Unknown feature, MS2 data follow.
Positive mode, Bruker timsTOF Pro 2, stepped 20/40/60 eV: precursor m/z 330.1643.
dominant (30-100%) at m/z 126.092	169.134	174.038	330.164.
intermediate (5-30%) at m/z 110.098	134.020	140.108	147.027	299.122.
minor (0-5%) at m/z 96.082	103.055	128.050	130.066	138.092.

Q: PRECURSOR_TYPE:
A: [M+H]+
Q: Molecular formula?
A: C18H23N3OS
Q: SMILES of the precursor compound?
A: CNC(=O)CC1CCN(Cc2ncc(-c3ccccc3)s2)CC1
